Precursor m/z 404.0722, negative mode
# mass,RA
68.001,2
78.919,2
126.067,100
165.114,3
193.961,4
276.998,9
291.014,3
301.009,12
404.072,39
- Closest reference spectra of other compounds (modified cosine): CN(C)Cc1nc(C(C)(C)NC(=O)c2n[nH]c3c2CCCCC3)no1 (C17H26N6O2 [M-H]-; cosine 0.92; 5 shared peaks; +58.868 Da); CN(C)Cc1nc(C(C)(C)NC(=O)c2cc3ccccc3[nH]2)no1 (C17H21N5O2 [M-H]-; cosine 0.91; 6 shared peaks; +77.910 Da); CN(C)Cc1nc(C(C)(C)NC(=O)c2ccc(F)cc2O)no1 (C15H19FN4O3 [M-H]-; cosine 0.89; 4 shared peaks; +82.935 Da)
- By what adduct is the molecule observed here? [M-H]-
- Which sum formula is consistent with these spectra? C17H20BrN5O2
- Identify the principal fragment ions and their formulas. 301.009 C13H10BrN4-, 276.998 C12H10BrN2O-, 126.067 C5H8N3O-
- Give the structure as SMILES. CN(C)Cc1nc(C(C)(C)NC(=O)c2cc3ccc(Br)cc3[nH]2)no1
- Instrument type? Bruker timsTOF Pro 2
- Which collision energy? stepped 20/40/60 eV
- CCS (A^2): 192.7
